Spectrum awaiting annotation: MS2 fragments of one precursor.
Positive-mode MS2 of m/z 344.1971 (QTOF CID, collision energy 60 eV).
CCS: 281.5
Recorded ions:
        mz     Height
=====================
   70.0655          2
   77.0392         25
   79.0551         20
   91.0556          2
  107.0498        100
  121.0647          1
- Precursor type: [M+H]+
- Determine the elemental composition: C19H25N3O3
- Substructures: lactam; urea; benzene ring
- Structure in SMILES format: O=C(NCc1ccccc1OC1CCCC1)N1CC(=O)N(C2CC2)C1
